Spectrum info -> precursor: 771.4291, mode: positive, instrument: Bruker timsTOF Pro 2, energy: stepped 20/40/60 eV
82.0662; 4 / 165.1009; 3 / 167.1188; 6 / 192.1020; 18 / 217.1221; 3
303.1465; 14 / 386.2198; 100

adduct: [2M+H]+
formula: C20H27N5O3
fragments: 386.2198 C20H28N5O3+, 303.1465 C15H19N4O3+, 192.1020 C11H14NO2+
smiles: COc1cc2c(cc1OC)CN(C(=O)c1nnn(C3CCNCC3)c1C)CC2
